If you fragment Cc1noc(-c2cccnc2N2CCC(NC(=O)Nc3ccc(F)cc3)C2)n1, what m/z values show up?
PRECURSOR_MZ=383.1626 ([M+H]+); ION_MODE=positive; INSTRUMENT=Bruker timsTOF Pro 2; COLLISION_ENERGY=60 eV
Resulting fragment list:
pic 83.0255 / 21
pic 103.0292 / 14 "C6H3N2+"
pic 106.0525 / 14
pic 110.0405 / 17 "C6H5FN+"
pic 118.0528 / 22
pic 118.0652 / 10 "C8H8N+"
pic 119.0246 / 17
pic 131.0241 / 16 "C7H3N2O+"
pic 131.0602 / 9 "C8H7N2+"
pic 144.0683 / 17
pic 145.0761 / 36 "C9H9N2+"
pic 146.0839 / 100
pic 160.0508 / 22 "C8H6N3O+"
pic 172.0865 / 15 "C10H10N3+"
pic 173.0623 / 16
pic 189.0805 / 25 "C11H10FN2+"
pic 213.0770 / 12 "C11H9N4O+"
pic 214.0847 / 9
pic 229.1088 / 28 "C12H13N4O+"
Ion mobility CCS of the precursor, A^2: 197.5
